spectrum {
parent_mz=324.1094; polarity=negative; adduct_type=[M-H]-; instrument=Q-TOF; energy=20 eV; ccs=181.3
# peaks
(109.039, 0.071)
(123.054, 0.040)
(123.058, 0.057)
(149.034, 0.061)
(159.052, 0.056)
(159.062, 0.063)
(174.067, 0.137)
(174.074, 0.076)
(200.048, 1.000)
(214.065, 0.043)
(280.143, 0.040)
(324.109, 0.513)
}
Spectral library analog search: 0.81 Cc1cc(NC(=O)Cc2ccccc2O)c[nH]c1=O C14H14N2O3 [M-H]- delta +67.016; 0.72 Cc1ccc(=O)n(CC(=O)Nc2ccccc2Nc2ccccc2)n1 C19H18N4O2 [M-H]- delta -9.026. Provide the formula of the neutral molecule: C16H15N5O3. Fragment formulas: 200.048 C10H6N3O2-, 174.067 C9H8N3O-, 109.039 C5H5N2O-. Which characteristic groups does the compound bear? amide; benzene ring. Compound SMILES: Cc1ccc(=O)n(Cc2nc(CC(=O)Nc3ccccc3)no2)n1.
